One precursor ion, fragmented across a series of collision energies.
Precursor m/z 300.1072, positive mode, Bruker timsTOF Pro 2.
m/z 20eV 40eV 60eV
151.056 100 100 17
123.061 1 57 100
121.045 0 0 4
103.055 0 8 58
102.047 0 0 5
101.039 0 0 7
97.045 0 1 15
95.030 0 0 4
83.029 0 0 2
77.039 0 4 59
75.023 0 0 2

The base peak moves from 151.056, C9H8FO+, at the lowest energy to 123.061, C8H8F+, at the highest.
ADDUCT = [M+H]+
FRAGMENTS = 151.056 C9H8FO+, 123.061 C8H8F+, 103.055 C8H7+
FORMULA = C14H18FNO3S
SMILES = O=S1(=O)CCCC1CNC(=O)c1c(C)cc(F)cc1C
NAME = N-[(1,1-dioxo-1lambda6-thiolan-2-yl)methyl]-4-fluoro-2,6-dimethylbenzamide
